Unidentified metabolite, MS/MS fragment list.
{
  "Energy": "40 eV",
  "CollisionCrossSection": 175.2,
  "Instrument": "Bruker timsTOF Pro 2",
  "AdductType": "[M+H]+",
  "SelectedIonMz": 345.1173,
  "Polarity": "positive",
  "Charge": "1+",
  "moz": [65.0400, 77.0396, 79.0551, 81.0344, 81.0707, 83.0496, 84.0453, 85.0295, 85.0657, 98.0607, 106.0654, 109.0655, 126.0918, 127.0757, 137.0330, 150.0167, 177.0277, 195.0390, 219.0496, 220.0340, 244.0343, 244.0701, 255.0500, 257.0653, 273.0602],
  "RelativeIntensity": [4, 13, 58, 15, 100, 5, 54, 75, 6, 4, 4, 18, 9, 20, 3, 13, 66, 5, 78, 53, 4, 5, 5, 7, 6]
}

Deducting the [M+H]+ adduct from the precursor gives 345.1173 - 1.0073 = 344.1100 Da.
Mass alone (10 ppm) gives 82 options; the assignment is C14H15F3N4O3, error +1.2 ppm, RDBE 8.
MS2 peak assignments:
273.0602 C10H8F3N4O2+, loss of C4H8O
257.0653 C10H8F3N4O+, loss of C4H8O2
219.0496 C7H6F3N4O+, loss of C7H10O2
177.0277 C6H4F3N2O+, loss of C8H12N2O2
81.0707 C6H9+, loss of C8H7F3N4O3
Fragment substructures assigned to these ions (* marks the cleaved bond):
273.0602 *CCc1nc(-c2cnc(OCC(F)(F)F)cn2)no1
177.0277 *c1cnc(OCC(F)(F)F)cn1
Everything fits 2-{5-[2-(oxolan-2-yl)ethyl]-1,2,4-oxadiazol-3-yl}-5-(2,2,2-trifluoroethoxy)pyrazine, C14H15F3N4O3, SMILES FC(F)(F)COc1cnc(-c2noc(CCC3CCCO3)n2)cn1.
